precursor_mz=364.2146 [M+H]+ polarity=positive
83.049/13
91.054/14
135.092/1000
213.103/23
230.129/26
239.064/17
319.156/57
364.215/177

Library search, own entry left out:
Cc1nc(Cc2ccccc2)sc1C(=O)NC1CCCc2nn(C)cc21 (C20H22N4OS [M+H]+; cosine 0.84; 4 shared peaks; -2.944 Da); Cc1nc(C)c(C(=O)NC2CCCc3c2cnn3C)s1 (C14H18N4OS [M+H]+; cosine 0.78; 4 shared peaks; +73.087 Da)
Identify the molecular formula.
C21H25N5O
Elucidated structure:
c1cccc(Cn2ncc(C(=O)NC3CCCc4nn(C)cc43)c2CC)c1
Instrument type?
Orbitrap ID-X
Collision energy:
NCE 20%
